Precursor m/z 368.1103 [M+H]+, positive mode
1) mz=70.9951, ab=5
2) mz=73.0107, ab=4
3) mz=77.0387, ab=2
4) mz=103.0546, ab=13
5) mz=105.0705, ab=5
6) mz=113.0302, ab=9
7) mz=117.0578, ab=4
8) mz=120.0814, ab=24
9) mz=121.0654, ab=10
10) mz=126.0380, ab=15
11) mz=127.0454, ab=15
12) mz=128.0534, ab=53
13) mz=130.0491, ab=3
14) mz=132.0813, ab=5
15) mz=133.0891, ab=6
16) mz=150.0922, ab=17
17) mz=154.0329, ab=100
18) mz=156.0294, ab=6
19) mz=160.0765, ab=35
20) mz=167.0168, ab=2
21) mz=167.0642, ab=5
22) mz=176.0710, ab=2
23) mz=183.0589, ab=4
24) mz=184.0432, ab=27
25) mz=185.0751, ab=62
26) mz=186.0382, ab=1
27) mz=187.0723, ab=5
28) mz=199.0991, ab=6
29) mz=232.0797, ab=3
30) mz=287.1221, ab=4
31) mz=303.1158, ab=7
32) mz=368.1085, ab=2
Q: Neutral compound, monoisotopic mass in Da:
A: 367.1024
Q: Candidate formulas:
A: C16H21N3O3S2 (+1.6 ppm), C12H19ClFN5O5 (-7.8 ppm), C18H17ClF3N3 (-9.0 ppm); 113 CHNOPSFCl formulas within 10 ppm
Q: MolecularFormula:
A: C16H21N3O3S2
Q: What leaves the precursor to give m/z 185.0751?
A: C8H9NO2S
Q: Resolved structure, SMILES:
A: CCc1nc(C)c(C(=O)N(C)C(C)c2ccc(S(N)(=O)=O)cc2)s1
Q: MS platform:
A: Bruker timsTOF Pro 2
Q: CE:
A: 40 eV
Q: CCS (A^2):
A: 174.7
